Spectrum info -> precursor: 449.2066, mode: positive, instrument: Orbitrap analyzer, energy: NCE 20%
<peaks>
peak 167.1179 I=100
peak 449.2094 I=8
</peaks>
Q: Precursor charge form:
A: [M+H]+
Q: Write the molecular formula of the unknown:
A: C26H28N2O5
Q: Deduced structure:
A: Cc1cc(C)cc(Oc2coc3cc(OCC(O)Cn4nc(C)c(C)c4C)ccc3c2=O)c1
